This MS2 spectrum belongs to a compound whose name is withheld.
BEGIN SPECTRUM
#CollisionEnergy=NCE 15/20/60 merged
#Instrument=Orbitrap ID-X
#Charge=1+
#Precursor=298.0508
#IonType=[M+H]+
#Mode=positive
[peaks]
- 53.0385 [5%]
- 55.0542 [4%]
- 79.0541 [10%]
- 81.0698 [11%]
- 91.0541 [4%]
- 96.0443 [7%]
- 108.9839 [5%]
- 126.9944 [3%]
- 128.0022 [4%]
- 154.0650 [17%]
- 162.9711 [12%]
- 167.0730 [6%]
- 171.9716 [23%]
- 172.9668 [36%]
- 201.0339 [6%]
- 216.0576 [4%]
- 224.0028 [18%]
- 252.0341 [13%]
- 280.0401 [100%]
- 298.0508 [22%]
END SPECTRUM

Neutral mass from [M+H]+: 298.0508 - 1.0073 = 297.0435 Da.
Only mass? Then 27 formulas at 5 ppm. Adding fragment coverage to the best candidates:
C13H13Cl2N3O -0.1 ppm, 100%
C12H13ClN3O2P +0.4 ppm, 100%
C7H10F2N5O4P -1.1 ppm, 100%
Candidate C13H13Cl2N3O preferred (-0.1 ppm, RDBE 8); candidates such as C12H13ClN3O2P achieve the same coverage only with more heteroatom kinds.
Proposed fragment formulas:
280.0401 C13H12Cl2N3+, loss of water (H2O)
108.9839 C6H2Cl+, loss of C7H12ClN3O
55.0542 C4H7+, loss of C9H7Cl2N3O
53.0385 C4H5+, loss of C9H9Cl2N3O
What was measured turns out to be OC1(Cc2cn(-c3ccc(Cl)c(Cl)c3)nn2)CCC1, i.e. C13H13Cl2N3O.
